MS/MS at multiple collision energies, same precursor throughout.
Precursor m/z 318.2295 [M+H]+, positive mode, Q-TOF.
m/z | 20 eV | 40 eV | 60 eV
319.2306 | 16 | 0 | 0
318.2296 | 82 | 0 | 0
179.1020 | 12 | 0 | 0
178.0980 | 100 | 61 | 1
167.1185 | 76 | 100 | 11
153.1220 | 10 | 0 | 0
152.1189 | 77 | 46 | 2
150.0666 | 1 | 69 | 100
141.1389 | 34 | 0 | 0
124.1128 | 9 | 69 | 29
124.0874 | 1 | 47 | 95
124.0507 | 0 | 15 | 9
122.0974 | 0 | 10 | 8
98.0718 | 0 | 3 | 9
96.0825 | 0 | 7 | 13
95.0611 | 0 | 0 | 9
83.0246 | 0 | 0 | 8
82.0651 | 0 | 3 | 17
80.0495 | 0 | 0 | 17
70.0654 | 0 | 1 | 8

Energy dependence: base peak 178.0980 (C9H12N3O+) at low CE -> 150.0666 (C7H8N3O+) at high CE.
Q: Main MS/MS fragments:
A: 178.0980 C9H12N3O+; 167.1185 C9H15N2O+; 152.1189 C8H14N3+; 150.0666 C7H8N3O+; 141.1389 C8H17N2+; 124.1128 C8H14N+; 124.0874 C6H10N3+; 124.0507 C5H6N3O+
Q: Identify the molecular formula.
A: C17H27N5O
Q: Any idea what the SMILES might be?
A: Cn1nc(C2CCC2)cc1NC(=O)NC1CCN(C2CC2)CC1
